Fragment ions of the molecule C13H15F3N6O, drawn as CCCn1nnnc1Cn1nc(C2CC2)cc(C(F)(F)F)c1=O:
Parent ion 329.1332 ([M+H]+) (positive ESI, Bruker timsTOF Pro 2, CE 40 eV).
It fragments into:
115.0359 4
120.0449 22 C7H6NO+
122.0409 8
140.0314 6
141.0405 18
142.0467 14
149.0486 5
150.0358 8
161.0466 17
168.0263 18 C8H4F2NO+
169.0415 11
170.0419 14 C8H6F2NO+
185.0528 4 C8H7F2N2O+
188.0326 21 C8H5F3NO+
189.0401 65
197.0530 10 C9H7F2N2O+
205.0588 4 C8H8F3N2O+
217.0590 100 C9H8F3N2O+
224.0640 7
244.0700 14
